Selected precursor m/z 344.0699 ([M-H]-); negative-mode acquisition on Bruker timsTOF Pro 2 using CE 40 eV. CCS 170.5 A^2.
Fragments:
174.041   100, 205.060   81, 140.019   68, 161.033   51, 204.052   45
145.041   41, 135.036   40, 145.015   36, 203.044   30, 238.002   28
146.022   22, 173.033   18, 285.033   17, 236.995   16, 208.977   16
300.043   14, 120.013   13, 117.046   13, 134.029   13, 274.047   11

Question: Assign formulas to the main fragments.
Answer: 205.060 C8H8F3N2O-; 161.033 C6H4F3N2-; 140.019 C3H7FNO2S-
Question: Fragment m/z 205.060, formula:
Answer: C8H8F3N2O-
Question: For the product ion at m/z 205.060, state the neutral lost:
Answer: C3H6FNO2S
Question: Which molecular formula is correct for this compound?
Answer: C11H15F4N3O3S
Question: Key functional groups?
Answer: alcohol; aniline nitrogen; sulfonamide; pyridine; trifluoromethyl
Question: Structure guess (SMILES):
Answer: O=S(=O)(NCCCF)c1cnc(NCCO)c(C(F)(F)F)c1
Question: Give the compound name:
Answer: N-(3-fluoropropyl)-6-[(2-hydroxyethyl)amino]-5-(trifluoromethyl)pyridine-3-sulfonamide
